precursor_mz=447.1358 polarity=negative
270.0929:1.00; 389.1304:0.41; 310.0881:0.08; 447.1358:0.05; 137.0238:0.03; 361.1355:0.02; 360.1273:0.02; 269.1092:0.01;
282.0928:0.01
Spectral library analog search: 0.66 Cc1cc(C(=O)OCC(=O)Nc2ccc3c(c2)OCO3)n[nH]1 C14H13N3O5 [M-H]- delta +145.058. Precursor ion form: [M-H]-. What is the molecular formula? C25H21FN2O5. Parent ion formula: C25H20FN2O5-. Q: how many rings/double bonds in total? 16. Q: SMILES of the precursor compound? O=C(COc1cccc2c1CCN(Cc1ccc(F)cc1)C2=O)Nc1ccc2c(c1)OCO2. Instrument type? Orbitrap ID-X. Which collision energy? NCE 30.
